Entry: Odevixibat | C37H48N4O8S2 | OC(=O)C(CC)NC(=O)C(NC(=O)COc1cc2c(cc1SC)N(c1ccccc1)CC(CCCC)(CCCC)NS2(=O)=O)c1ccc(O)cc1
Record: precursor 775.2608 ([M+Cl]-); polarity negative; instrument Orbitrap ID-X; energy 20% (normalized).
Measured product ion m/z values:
739.284 [14], 234.077 [54], 190.087 [100], 188.035 [8], 133.029 [21], 121.029 [4]
